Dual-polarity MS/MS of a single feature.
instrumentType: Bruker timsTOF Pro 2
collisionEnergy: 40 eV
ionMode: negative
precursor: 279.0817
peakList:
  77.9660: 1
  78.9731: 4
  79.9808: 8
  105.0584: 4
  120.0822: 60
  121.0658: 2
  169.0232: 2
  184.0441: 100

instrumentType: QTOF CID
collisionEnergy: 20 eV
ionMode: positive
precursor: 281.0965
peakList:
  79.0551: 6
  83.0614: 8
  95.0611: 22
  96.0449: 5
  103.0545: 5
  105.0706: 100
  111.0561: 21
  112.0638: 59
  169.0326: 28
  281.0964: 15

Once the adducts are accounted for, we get 280.0890 from 279.0817 as [M-H]-; 280.0892 from 281.0965 as [M+H]+.
1. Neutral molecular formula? C13H16N2O3S
2. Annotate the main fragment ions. from the [M+H]+ precursor, 169.0326 C8H9O2S+; 112.0638 C5H8N2O+; 111.0561 C5H7N2O+; 105.0706 C8H9+; 95.0611 C5H7N2+
3. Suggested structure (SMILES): CCc1cccc(S(=O)(=O)NCCc2cnoc2)c1
